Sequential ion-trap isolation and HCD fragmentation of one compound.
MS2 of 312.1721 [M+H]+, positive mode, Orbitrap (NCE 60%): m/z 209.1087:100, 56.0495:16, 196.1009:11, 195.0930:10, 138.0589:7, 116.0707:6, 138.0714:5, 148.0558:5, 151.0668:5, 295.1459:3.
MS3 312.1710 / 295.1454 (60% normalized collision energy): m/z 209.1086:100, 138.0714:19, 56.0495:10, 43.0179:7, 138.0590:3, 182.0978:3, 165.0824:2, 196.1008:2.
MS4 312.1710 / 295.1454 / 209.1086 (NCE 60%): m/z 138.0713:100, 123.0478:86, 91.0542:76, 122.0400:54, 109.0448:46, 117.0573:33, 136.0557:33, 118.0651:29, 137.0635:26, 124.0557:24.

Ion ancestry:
C15H23FN3O3+, minus H3N gives C15H20FN2O3+, minus C4H6O2 gives C11H14FN2O+
Question: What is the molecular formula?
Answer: C15H22FN3O3
Question: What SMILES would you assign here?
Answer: CC(=O)N(CC(O)CN)c1ccc(N2CCOCC2)c(F)c1
Question: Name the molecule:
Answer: BL6BV7F8EG
